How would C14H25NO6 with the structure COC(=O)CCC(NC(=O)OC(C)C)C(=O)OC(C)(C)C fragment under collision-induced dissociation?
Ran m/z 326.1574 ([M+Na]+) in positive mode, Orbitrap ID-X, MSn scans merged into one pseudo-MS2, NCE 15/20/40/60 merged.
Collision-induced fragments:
strong (>30%): 203.1067 231.1017 270.0950 [C10H17NNaO6+]
medium (5-30%): 83.0126 [C4H3O2+] 145.0647 175.1117 188.0831 326.1577 [C14H25NNaO6+]
